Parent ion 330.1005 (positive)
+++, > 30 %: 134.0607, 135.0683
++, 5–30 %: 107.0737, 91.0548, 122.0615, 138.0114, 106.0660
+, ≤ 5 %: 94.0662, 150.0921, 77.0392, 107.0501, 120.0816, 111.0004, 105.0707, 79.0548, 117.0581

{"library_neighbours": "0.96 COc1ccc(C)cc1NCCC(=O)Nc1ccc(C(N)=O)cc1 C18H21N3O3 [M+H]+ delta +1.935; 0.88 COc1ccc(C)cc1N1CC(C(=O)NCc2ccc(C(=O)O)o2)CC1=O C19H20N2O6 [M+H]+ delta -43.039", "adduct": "[M+H]+", "formula": "C17H16ClN3O2", "fragments": "134.0607 C8H8NO+; 107.0737 C7H9N+; 91.0548 C7H7+", "smiles": "COc1ccc(C)cc1NCc1nc(-c2cccc(Cl)c2)no1", "instrument": "Bruker timsTOF Pro 2", "collision_energy": "60 eV", "ccs": "245.9"}
